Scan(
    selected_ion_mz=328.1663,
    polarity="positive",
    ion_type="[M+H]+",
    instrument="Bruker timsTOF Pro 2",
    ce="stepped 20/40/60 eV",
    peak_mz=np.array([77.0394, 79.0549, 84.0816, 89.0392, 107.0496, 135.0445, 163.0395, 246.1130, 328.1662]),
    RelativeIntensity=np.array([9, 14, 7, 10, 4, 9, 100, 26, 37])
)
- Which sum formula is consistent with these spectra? C18H21N3O3
- Are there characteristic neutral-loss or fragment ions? 84.0816 = tetrahydropyridinium (piperidine type), 77.0394 = phenyl
- Identify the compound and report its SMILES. Cc1cnn(C2CCCN(C(=O)c3ccc(CC(=O)O)cc3)C2)c1
